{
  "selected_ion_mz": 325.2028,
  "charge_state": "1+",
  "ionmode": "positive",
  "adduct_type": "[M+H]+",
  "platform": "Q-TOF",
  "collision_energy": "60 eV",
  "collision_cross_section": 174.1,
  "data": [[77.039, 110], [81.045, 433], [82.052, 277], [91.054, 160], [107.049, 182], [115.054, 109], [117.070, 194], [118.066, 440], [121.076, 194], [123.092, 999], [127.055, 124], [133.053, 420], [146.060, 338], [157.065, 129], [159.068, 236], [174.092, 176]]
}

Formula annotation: C19H24N4O
Contained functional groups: secondary amine, nitrile, benzene ring, imidazole
2D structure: N(Cc1cccc(OCCCC#N)c1)CC1CCCn2ccnc21
